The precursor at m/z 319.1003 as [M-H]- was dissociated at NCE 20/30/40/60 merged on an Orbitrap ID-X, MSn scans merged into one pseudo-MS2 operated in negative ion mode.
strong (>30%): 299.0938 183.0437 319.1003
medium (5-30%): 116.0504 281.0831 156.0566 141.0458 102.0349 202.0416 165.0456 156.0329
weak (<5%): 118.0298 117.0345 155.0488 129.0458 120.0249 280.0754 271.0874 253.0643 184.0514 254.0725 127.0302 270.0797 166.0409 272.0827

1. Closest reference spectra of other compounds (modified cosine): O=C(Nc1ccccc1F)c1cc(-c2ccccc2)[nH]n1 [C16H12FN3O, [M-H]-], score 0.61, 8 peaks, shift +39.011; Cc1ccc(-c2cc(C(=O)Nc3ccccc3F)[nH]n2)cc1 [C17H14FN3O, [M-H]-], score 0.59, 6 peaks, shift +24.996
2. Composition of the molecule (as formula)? C18H13FN4O
3. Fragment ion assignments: 299.0938 C18H11N4O-; 281.0831 C18H9N4-; 202.0416 C10H5FN3O-; 183.0437 C10H5N3O-; 156.0566 C9H6N3-; 141.0458 C9H5N2-; 116.0504 C8H6N-; 102.0349 C7H4N-
4. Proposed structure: Cc1c(C#N)cccc1C(=O)Nc1cn[nH]c1-c1ccccc1F
